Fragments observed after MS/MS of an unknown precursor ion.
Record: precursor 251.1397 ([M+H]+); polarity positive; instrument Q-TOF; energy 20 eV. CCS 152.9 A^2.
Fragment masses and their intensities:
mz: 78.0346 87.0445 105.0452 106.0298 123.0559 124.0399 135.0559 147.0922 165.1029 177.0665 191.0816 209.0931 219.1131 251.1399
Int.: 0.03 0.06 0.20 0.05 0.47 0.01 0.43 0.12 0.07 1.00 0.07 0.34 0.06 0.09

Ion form [M+H]+; neutral M computed as 251.1397 - 1.0073 = 250.1324.
My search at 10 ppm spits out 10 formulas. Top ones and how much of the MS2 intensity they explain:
C13H18N2O3 +2.7 ppm, 98%
C11H20F2N2S +3.6 ppm, 12%
C8H19ClN6O +6.1 ppm, 43%
C7H19N6O2P +6.8 ppm, 49%
C11H15FN6 -7.2 ppm, 12%
C13H18N2O3 (+2.7 ppm, RDBE 6) gives the best fit to the product ions.
Major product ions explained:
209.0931 C10H13N2O3+, loss of propene (C3H6)
177.0665 C9H9N2O2+, loss of C4H10O
135.0559 C7H7N2O+, loss of C6H12O2
123.0559 C6H7N2O+, loss of C7H12O2
105.0452 C6H5N2+, loss of C7H14O3
Output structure COC(=O)CCN(C(=O)c1ccccn1)C(C)C, formula C13H18N2O3.
